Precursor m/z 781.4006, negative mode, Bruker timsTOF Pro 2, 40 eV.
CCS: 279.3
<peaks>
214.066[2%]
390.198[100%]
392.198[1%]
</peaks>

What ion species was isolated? [2M-H]-
Neutral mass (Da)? 391.2042
What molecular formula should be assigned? C19H29N5O2S
